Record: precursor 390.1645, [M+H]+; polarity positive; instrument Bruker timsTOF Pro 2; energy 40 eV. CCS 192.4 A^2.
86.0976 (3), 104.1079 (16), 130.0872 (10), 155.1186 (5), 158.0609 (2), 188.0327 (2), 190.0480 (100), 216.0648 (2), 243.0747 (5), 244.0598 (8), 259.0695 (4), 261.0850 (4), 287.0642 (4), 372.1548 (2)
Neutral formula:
C17H22F3N3O4
Annotate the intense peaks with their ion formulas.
190.0480 C8H7F3NO+; 130.0872 C6H12NO2+; 104.1079 C5H14NO+
Notes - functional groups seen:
lactam; alcohol; urea; benzene ring; trifluoromethyl
Canonical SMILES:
c1cc(OC(F)(F)F)cc(N2CCC(NC(=O)N(C)C(CC)CO)C2=O)c1
Give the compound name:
3-(1-hydroxybutan-2-yl)-3-methyl-1-{2-oxo-1-[3-(trifluoromethoxy)phenyl]pyrrolidin-3-yl}urea
